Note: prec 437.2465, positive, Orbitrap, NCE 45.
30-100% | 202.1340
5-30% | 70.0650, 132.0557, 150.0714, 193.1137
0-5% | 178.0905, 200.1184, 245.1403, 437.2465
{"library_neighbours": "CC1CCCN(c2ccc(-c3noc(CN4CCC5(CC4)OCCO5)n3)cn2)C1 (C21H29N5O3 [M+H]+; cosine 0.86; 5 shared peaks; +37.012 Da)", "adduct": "[M+H]+", "formula": "C24H29FN6O", "precursor_ion": "C24H30FN6O+", "smiles": "c1cc(N2CCC(C)CC2)ncc1-c1noc(CN2CCN(c3ccccc3F)CC2)n1"}
